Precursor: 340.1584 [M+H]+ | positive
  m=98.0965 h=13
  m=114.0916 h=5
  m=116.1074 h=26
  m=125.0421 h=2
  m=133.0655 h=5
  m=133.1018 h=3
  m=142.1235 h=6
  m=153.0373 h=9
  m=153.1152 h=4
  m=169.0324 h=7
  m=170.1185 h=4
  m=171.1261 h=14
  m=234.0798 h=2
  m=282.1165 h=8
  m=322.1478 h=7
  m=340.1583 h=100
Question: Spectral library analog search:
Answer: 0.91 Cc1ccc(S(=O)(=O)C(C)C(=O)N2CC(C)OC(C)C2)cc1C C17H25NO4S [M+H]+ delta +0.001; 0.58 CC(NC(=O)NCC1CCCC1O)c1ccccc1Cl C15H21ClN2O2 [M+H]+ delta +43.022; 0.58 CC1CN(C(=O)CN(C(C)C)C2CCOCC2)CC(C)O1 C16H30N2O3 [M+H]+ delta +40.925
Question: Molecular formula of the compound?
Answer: C17H25NO4S
Question: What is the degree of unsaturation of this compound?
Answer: 6
Question: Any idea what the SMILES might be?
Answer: Cc1ccc(S(=O)(=O)C(C)C(=O)N2CC(C)OC(C)C2)c(C)c1
Question: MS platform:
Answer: Bruker timsTOF Pro 2
Question: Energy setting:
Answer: 20 eV
Question: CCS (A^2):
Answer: 174.3
